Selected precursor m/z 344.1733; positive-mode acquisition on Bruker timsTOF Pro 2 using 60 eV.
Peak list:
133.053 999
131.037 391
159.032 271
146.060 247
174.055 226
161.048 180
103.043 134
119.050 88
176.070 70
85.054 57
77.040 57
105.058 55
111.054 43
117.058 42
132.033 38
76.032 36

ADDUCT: [M+H]+
CANDIDATE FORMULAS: C11H23F2N5O5 (-2.0 ppm), C10H27ClN7O2P (+2.3 ppm), C17H21N5O3 (+4.6 ppm); 41 CHNOPSFCl formulas within 10 ppm
FORMULA: C17H21N5O3
FRAGMENTS: 159.032 C7H3N4O+; 133.053 C6H5N4+; 131.037 C6H3N4+
SMILES: COc1ccc(-n2cc(C(=O)N3CCC4(CNCCO4)C3)nn2)cc1
